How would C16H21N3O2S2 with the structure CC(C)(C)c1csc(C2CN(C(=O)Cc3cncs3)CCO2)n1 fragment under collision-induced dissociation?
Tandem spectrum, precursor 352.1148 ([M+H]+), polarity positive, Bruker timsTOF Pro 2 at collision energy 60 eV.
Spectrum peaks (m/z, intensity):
BEGIN PEAKS
98.0064(100)
156.0848(55)
126.0013(47)
141.0613(39)
140.0533(25)
182.0641(22)
195.0960(18)
211.0904(16)
72.0445(16)
125.0174(16)
70.9951(12)
184.0800(12)
98.9903(11)
167.0642(10)
212.0971(9)
169.0543(8)
168.0843(8)
167.0397(7)
100.0221(7)
227.1217(7)
END PEAKS
CCS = 173.8
